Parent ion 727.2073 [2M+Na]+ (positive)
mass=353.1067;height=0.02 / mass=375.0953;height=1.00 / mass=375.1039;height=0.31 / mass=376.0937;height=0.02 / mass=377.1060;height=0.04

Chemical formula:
C17H13FN6O2
Which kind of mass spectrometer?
Bruker timsTOF Pro 2
Which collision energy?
20 eV
Collision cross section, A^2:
250.2
